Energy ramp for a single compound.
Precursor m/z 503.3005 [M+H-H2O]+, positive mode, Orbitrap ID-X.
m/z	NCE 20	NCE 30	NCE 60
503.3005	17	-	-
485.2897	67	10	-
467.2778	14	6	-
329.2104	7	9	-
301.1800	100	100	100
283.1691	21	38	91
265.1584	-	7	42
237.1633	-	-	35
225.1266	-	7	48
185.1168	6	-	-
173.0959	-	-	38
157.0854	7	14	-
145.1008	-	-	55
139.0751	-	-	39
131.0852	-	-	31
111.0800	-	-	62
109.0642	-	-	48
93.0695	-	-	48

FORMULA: C29H44O8
CLASS: Prenol lipids / Triterpenoids
SMILES: CC1OC(=O)C(C)C1CC(O)C(C)(O)C1CCC2(O)C3=CC(=O)C4CC(O)C(O)CC4(C)C3CCC12C
NAME: Cyasterone
REPORTED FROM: Ajuga reptans, Ajuga turkestanica, Cyathula officinalis, among others
